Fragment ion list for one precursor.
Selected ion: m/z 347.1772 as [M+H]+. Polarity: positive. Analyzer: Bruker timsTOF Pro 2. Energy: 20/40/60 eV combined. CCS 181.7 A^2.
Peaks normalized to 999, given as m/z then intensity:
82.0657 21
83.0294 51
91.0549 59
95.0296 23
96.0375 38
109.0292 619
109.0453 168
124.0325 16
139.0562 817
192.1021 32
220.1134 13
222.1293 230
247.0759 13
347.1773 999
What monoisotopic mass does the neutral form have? 346.1693
Can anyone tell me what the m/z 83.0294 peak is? C5H4F+
Precursor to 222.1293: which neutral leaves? C6H7NO2
Provide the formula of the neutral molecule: C19H23FN2O3
Double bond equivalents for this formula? 9
Anyone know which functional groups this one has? amide; methoxy; tertiary amine; benzene ring; piperidine; furan; aryl fluoride
SMILES: COc1cc(F)cc(CN2CCC(NC(=O)c3ccoc3C)CC2)c1
